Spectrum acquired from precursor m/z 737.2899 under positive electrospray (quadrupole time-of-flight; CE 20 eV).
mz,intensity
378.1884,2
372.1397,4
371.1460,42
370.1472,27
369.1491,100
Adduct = [2M+H]+
Neutral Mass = 368.1404
Formula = C20H21ClN4O
